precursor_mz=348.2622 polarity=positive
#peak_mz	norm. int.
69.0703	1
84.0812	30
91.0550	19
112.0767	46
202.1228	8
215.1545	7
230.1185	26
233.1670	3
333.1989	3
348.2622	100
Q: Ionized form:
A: [M+Na]+
Q: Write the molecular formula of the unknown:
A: C18H35N3O2
Q: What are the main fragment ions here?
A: 112.0767 C6H10NO+, 84.0812 C5H10N+
Q: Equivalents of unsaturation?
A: 3
Q: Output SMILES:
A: CC(C)CC(NC(=O)C1CCN(C(=O)N(C)C)CC1)C(C)(C)C
Q: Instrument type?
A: Bruker timsTOF Pro 2
Q: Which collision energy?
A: stepped 20/40/60 eV
Q: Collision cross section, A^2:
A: 191.0
